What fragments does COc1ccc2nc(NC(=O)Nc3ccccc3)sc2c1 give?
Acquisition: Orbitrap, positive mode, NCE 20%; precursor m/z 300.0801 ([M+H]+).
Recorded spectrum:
181.043 (100), 300.081 (12), 207.023 (9)
